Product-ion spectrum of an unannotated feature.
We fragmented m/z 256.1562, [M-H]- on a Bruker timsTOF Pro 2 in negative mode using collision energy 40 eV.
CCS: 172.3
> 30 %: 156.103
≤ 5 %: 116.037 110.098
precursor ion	C13H22NO4-
fragments	156.103 C8H14NO2-
formula	C13H23NO4
rdbe	3
groups	carboxylic acid; amide; methoxy; piperidine
smiles	COC(C)CC(=O)N1CCCC(CCC(=O)O)C1
